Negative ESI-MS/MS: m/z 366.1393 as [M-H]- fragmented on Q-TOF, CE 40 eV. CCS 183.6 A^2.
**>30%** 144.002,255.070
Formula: C18H23ClFN3O2
Fragments: 255.070 C12H13ClFN2O-, 144.002 C6H4ClFN-
Groups: amide; urea; benzene ring; piperidine; aryl fluoride; aryl chloride
Smiles: O=C(Nc1ccc(F)c(Cl)c1)C1CCCN(C(=O)NC2CCCC2)C1
